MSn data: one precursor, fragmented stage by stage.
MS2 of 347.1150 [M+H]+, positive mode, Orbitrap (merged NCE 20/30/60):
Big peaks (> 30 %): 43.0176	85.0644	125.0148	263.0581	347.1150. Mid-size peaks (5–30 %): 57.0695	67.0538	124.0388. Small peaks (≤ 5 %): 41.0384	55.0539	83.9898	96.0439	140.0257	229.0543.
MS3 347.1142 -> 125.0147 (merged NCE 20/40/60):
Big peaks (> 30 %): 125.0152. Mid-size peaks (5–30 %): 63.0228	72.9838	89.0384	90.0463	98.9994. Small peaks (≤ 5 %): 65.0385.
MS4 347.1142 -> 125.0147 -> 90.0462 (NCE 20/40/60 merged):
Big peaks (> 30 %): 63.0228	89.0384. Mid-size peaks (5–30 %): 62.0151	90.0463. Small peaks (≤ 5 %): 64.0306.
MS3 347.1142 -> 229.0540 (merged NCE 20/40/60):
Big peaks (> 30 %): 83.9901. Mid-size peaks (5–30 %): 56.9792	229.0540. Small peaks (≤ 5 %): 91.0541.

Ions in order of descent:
C18H20ClN2O3+ -(C11H14N2O3)-> C7H6Cl+ -(Cl)-> C7H6+
C18H20ClN2O3+ -(C5H10O3)-> C13H10ClN2+
Question: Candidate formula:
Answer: C18H19ClN2O3
Question: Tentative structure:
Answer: O=C(NCc1ccc(Cl)cc1)c1ccc(OCC2CCCO2)nc1
